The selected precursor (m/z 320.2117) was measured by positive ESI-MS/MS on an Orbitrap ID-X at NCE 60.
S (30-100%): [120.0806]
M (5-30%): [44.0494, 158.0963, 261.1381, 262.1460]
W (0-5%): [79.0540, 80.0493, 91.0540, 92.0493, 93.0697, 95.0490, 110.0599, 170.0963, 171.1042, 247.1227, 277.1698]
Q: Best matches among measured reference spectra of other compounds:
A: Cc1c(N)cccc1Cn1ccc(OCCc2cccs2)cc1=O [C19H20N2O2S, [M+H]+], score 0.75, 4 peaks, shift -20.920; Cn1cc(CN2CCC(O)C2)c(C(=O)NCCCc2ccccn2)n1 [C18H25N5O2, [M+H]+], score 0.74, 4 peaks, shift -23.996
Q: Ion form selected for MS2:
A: [M+H]+
Q: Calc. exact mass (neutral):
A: 319.2048
Q: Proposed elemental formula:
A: C21H25N3
Q: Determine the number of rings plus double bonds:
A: 11
Q: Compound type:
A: Indoles and derivatives / N-alkylindoles
Q: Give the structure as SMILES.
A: Cc1ccc2c(c1)c1c(n2CCc2ccc(C)nc2)CCN(C)C1
Q: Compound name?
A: Dimebolin
